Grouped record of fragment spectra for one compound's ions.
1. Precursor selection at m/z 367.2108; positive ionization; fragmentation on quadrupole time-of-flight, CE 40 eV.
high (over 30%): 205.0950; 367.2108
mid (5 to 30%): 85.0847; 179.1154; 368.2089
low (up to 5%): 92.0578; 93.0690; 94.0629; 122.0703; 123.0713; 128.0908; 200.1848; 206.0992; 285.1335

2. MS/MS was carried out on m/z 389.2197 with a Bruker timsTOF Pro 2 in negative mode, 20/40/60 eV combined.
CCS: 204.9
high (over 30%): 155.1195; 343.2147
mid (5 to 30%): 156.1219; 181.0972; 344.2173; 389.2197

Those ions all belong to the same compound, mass 344.2216 from 367.2108 as [M+Na]+; 344.2215 from 389.2197 as [M+HCOO]-.
Write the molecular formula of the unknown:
C19H28N4O2
Write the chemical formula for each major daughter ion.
from the [M+HCOO]- precursor, 343.2147 C19H27N4O2-, 181.0972 C9H13N2O2-, 155.1195 C8H15N2O-
Connectivity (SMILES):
O=C(NCCNC(=O)C1CCCC1)NC1CCN(c2ccccc2)C1
